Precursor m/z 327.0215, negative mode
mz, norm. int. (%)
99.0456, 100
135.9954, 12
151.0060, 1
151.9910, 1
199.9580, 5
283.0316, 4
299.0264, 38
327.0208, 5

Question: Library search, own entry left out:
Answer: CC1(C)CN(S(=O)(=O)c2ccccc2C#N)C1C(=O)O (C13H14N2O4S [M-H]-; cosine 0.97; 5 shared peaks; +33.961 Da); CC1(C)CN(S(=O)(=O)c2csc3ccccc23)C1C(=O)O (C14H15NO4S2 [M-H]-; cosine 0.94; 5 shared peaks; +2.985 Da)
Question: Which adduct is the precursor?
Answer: [M-H]-
Question: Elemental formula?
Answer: C13H13ClN2O4S
Question: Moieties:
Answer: carboxylic acid, nitrile, sulfonamide, benzene ring, aryl chloride
Question: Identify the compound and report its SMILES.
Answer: OC(=O)C1N(S(=O)(=O)c2ccc(Cl)cc2C#N)CC1(C)C
Question: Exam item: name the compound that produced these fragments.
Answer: 1-(4-chloro-2-cyanobenzenesulfonyl)-3,3-dimethylazetidine-2-carboxylic acid
Question: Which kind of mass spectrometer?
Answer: Bruker timsTOF Pro 2
Question: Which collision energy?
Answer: 20/40/60 eV combined
Question: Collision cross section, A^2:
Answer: 169.4
